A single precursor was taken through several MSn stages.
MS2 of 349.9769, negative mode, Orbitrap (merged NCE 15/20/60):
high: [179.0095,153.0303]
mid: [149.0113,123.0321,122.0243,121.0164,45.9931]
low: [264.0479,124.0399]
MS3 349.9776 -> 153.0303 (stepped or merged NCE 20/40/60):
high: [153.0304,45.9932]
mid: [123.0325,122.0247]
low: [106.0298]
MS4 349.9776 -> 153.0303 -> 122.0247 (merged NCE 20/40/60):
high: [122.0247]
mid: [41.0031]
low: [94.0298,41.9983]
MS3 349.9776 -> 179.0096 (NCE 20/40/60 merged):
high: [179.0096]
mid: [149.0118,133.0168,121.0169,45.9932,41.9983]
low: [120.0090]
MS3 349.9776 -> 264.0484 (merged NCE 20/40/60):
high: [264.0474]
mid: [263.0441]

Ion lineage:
C13H9BrN3O4- -(C7H4BrNO)-> C6H5N2O3- -(HNO)-> C6H4NO2-
C13H9BrN3O4- -(C6H6BrN)-> C7H3N2O4-
1. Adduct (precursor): [M-H]-
2. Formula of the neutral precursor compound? C13H10BrN3O4
3. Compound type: Benzenoids > Phenols > Nitrophenols
4. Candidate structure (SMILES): O=C(Nc1ccc([N+](=O)[O-])cc1O)Nc1ccccc1Br
